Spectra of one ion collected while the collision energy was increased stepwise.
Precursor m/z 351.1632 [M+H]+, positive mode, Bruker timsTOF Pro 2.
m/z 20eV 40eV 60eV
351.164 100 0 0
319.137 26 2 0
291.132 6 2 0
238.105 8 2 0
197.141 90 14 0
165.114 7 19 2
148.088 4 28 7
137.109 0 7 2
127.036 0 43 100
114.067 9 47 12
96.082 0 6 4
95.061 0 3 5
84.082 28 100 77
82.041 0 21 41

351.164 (C17H21F2N4O2+) is most intense at low collision energy but is overtaken by 127.036 (C7H5F2+) at high collision energy.
Empirical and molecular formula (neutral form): C17H20F2N4O2
Predicted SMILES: c1c(F)ccc(CC(=O)N2CCCCC2c2nc(COC)n[nH]2)c1F
